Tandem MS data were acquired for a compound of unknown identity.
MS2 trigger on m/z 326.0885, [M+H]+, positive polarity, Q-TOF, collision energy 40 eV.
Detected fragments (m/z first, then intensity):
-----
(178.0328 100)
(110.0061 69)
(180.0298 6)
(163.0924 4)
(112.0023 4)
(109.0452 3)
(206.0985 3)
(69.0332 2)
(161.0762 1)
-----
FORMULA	C15H19NO3S2
SMILES	Cc1oc(-c2ccsc2)nc1CS(=O)CC1CCCCO1
